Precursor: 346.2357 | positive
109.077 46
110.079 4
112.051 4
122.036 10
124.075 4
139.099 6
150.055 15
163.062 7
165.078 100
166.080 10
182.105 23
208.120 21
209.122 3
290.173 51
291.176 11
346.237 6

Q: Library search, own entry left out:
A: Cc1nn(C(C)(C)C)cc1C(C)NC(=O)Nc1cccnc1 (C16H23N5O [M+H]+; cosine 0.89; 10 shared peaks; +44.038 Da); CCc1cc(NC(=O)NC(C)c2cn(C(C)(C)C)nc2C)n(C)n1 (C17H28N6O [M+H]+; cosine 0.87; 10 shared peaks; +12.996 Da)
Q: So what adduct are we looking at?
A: [M+H]+
Q: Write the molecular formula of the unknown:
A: C17H27N7O
Q: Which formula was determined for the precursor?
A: C17H28N7O+
Q: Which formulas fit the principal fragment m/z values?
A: 290.173 C13H20N7O+; 208.120 C9H14N5O+; 182.105 C7H12N5O+; 165.078 C7H9N4O+; 163.062 C7H7N4O+; 139.099 C6H11N4+; 122.036 C5H4N3O+; 109.077 C6H9N2+
Q: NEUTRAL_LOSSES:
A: C4H8 (butene) to 290.173
Q: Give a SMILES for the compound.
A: Cc1nn(C(C)(C)C)cc1C(C)NC(=O)Nc1cnc(N(C)C)nc1
Q: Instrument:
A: Bruker timsTOF Pro 2
Q: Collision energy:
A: 20/40/60 eV combined
Q: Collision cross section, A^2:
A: 192.2
